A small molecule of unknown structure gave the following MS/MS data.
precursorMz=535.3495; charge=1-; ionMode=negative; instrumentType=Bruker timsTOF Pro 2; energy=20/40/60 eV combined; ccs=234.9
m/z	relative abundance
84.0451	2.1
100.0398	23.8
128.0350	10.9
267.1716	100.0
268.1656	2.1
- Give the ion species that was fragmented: [2M-H]-
- What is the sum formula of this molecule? C14H24N2O3
- Give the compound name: 2-{[2-(decahydroquinolin-1-yl)-2-oxoethyl](methyl)amino}acetic acid
- Give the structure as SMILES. CN(CC(=O)O)CC(=O)N1CCCC2CCCCC21
